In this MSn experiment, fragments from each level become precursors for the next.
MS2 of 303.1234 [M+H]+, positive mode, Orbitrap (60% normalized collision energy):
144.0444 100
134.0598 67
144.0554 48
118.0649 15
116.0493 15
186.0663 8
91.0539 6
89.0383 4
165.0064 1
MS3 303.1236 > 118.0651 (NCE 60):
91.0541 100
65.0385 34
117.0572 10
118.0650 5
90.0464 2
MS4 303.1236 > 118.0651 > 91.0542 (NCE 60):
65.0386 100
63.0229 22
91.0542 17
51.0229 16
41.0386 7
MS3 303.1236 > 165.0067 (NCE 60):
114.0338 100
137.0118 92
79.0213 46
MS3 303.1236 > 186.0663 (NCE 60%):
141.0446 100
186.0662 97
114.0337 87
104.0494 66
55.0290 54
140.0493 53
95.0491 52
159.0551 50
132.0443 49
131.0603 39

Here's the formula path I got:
C18H15N4O+ -(C10H7N3O)-> C8H8N+ -(CHN)-> C7H7+
C18H15N4O+ -(C8H7N)-> C10H8N3O+
Question: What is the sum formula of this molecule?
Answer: C18H14N4O
Question: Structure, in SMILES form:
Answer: O=C(Nc1cn[nH]c1-c1ccccc1)c1ccc2[nH]ccc2c1
